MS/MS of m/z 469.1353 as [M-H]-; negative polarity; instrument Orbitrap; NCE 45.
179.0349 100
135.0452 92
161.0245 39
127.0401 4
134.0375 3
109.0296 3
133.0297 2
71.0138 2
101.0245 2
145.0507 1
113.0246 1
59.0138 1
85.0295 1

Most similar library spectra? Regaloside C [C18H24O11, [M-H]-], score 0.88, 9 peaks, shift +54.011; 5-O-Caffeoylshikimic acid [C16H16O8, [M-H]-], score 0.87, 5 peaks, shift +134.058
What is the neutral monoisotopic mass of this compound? 470.1424
What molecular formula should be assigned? C21H26O12
Notable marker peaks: 179.0349 = caffeate
How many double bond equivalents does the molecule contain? 9
Name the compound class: Cinnamic acids and derivatives / Hydroxycinnamic acids and derivatives
Proposed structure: C1=CC(O)C(OC(=O)C=Cc2ccc(O)c(O)c2)C(O)C1OC1OC(CO)C(O)C(O)C1O
